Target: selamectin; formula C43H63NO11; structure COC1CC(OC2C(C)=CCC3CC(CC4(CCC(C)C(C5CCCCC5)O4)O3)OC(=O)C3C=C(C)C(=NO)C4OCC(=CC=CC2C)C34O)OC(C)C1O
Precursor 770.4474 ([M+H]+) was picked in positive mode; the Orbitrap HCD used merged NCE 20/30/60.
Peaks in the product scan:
Major (above 30% of base peak) at m/z 67.0539 [C5H7+] / 81.0695 [C6H9+] / 113.0593 [C6H9O2+] / 145.0855 [C7H13O3+] / 151.0749 [C9H11O2+] / 203.1790 / 221.1899 / 276.1228.
